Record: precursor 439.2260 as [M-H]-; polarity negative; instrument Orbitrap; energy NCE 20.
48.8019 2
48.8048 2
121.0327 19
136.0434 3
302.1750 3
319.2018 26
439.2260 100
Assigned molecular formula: C22H36N2O5S
Fragment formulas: 319.2018 C18H27N2O3-, 121.0327 C4H9O2S-
Elucidated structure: C(Cc1ccc(OCCCCC2CCNCC2)cc1)(NS(=O)(=O)CCCC)C(=O)O
Proposed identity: tirofiban
